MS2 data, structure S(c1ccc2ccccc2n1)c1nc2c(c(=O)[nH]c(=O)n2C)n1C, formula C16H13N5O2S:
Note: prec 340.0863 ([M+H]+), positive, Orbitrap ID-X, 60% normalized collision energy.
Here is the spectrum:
**+++ (>30%)** 128.0493	146.0600	187.0327
**++ (5-30%)** 42.0337	55.0415	82.0523	83.0601	109.0632	129.0572	162.0372	179.0565	180.0644
